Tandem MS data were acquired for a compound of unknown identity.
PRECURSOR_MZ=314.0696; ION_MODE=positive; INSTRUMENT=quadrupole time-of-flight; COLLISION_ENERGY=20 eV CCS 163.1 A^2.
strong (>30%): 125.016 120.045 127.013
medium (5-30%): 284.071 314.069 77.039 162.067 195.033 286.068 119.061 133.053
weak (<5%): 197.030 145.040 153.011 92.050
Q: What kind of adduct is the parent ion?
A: [M+H]+
Q: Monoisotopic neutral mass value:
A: 313.0618
Q: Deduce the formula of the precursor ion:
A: C16H13ClN3O2+
Q: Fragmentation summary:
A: 162.067 C8H8N3O+; 125.016 C7H6Cl+; 119.061 C7H7N2+; 77.039 C6H5+
Q: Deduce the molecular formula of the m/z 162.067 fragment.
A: C8H8N3O+
Q: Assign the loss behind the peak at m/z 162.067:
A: C8H5ClO
Q: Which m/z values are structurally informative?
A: 125.016 = chlorobenzyl, 77.039 = phenyl
Q: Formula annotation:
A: C16H12ClN3O2
Q: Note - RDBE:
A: 12
Q: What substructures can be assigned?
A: amide; benzene ring; aryl chloride
Q: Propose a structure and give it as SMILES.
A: C(C(=O)Nc1nonc1-c1ccccc1)c1ccc(Cl)cc1
